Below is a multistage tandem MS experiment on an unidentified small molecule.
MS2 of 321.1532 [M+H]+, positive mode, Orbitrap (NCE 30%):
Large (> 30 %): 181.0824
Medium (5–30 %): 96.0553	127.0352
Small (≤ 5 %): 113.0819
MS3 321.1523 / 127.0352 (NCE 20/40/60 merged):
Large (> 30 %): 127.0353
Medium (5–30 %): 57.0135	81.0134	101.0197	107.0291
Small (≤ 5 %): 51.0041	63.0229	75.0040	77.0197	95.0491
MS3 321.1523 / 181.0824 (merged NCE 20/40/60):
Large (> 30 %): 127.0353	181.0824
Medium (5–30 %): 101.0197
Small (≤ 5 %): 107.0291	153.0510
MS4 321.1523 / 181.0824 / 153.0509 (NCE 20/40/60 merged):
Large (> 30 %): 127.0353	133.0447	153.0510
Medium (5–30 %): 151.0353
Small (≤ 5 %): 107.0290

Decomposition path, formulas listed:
C16H19F2N4O+, minus C9H14N4O gives C7H5F2+
C16H19F2N4O+, minus C5H8N4O gives C11H11F2+, minus C2H4 gives C9H7F2+
1. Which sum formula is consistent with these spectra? C16H18F2N4O
2. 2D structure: CC(NC(=O)C1(c2ccc(F)cc2F)CCCC1)c1ncn[nH]1
